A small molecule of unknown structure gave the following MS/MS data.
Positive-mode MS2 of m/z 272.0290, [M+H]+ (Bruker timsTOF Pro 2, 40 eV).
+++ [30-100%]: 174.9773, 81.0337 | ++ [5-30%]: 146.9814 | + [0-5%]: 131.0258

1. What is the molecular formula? C12H8ClF2NO2
2. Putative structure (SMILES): O=C(NCc1ccco1)c1cc(F)c(F)cc1Cl
